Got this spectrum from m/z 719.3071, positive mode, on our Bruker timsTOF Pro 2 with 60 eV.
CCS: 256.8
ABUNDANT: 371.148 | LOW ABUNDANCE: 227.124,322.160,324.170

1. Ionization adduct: [2M+Na]+
2. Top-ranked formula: C20H20N4O2
